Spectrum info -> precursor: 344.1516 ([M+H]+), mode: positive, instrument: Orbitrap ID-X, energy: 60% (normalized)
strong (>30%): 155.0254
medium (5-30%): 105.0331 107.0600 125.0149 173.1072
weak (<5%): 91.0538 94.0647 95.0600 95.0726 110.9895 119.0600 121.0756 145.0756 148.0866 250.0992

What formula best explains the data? C19H22ClN3O. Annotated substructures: methoxy, tertiary amine, aniline nitrogen, benzene ring, pyridine, pyrrolidine, aryl chloride. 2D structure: COc1cccc(CN2CCC3CN(c4ccccn4)CC32)c1Cl.
